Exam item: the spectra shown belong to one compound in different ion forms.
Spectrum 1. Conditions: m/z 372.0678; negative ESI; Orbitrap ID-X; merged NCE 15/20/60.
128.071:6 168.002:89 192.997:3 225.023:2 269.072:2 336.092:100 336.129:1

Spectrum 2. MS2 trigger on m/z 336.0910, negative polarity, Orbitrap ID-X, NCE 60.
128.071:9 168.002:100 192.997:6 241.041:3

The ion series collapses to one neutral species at 337.0984 from 372.0678 as [M+Cl]-; 337.0983 from 336.0910 as [M-H]-.
What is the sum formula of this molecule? C16H17ClFN3O2
Identify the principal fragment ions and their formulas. from the [M+Cl]- precursor, 336.092 C16H16ClFN3O2-, 168.002 C8H4ClFN-
Propose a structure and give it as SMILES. c1(F)ccc2[nH]c(C(=O)N3CCCCC3C(=O)NC)c(Cl)c2c1
Q: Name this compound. 1-(3-chloro-5-fluoro-1H-indole-2-carbonyl)-N-methylpiperidine-2-carboxamide
